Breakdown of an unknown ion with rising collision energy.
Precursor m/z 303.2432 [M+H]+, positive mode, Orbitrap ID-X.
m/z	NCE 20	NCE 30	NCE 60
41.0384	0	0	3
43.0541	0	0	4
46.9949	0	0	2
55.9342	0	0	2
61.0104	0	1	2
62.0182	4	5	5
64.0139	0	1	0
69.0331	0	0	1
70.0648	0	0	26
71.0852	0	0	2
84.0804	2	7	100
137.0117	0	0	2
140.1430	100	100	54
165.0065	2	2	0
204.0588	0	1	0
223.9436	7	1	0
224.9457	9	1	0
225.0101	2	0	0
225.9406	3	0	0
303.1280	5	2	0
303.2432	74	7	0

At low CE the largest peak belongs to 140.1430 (C9H18N+); by high CE, 84.0804 (C5H10N+) is largest.
1. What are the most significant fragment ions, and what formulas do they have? 140.1430 C9H18N+, 84.0804 C5H10N+, 70.0648 C4H8N+
2. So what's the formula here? C19H30N2O
3. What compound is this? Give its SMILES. Cc1cc(C)cc(C)c1NC(=O)C1CCCN1CCC(C)C
